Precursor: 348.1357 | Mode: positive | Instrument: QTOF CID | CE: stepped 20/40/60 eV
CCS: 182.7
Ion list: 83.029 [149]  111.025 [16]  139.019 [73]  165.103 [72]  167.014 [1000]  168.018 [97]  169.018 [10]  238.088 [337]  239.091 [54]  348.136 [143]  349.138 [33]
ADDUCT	[M+H]+
NEUTRAL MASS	347.1281
PRECURSOR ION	C17H19FN3O4+
FRAGMENTS	238.088 C12H13FNO3+; 167.014 C8H4FO3+; 139.019 C7H4FO2+
FORMULA	C17H18FN3O4
RDBE	10
GROUPS	carboxylic acid, amide, benzene ring, aryl fluoride
SMILES	CC(C)C(NC(=O)c1ccc(C(=O)O)cc1F)c1nc(C2CC2)no1
NAME	4-{[1-(3-cyclopropyl-1,2,4-oxadiazol-5-yl)-2-methylpropyl]carbamoyl}-3-fluorobenzoic acid
